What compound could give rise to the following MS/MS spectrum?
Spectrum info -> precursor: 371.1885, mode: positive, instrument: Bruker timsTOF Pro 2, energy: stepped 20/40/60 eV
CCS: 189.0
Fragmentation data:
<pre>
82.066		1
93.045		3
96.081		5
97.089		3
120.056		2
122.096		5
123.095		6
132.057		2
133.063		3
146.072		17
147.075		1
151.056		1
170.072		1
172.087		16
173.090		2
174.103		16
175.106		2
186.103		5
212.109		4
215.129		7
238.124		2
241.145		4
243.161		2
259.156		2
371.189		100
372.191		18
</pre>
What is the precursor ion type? [M+H]+. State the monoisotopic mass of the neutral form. 370.1805. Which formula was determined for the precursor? C20H24FN4O2+. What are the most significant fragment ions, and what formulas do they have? 241.145 C14H17N4+; 215.129 C12H15N4+; 186.103 C11H12N3+; 174.103 C10H12N3+; 172.087 C10H10N3+; 146.072 C8H8N3+; 122.096 C8H12N+; 96.081 C6H10N+. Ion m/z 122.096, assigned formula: C8H12N+. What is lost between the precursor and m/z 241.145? C6H7FO2. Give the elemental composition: C20H23FN4O2. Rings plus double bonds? 11. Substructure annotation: alcohol; tertiary amine; benzene ring; pyridine; piperidine; aryl fluoride. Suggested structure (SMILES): OC(COc1ccc(F)cc1)CN1CCCC(c2nnc3ccccn23)C1. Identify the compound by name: 1-(4-fluorophenoxy)-3-(3-{[1,2,4]triazolo[4,3-a]pyridin-3-yl}piperidin-1-yl)propan-2-ol.
